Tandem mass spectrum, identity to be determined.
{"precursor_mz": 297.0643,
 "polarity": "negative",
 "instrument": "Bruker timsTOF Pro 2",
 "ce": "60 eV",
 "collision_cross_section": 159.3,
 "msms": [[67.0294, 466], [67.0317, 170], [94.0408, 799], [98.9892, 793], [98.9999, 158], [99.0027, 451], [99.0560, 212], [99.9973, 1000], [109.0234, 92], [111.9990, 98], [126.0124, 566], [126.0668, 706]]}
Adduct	[M-H]-
Formula	C9H13F3N4O2S
Smiles	COCCn1cnnc1SCC(=O)NCC(F)(F)F
